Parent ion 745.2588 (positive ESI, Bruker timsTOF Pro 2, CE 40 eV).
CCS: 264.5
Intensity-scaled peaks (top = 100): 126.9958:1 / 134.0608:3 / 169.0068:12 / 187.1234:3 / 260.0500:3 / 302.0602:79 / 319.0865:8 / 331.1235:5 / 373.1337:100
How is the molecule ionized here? [2M+H]+. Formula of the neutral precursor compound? C18H20N4O3S. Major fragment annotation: 187.1234 C12H15N2+; 169.0068 C6H5N2O2S+; 134.0608 C8H8NO+. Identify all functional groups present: amide; benzene ring; thiazole. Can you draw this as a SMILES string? CC(=O)Nc1nc(C(=O)Nc2cc(C(=O)NCC3CC3)ccc2C)cs1.
